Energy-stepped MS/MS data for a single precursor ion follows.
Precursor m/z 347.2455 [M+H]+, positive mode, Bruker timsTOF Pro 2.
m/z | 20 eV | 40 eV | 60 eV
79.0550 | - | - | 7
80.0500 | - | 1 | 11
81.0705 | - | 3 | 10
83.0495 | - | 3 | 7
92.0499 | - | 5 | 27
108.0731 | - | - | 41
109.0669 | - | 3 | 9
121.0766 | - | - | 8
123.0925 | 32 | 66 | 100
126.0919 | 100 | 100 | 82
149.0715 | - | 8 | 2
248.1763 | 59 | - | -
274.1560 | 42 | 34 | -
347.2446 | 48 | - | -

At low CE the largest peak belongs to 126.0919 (C7H12NO+); by high CE, 123.0925 (C7H11N2+) is largest.
{"fragments": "274.1560 C15H20N3O2+, 248.1763 C14H22N3O+, 126.0919 C7H12NO+, 123.0925 C7H11N2+, 92.0499 C6H6N+, 80.0500 C5H6N+", "formula": "C19H30N4O2", "smiles": "N(CC(C)C)C(=O)N1CCCC(CC(=O)N(C)c2ccc(C)cn2)C1"}
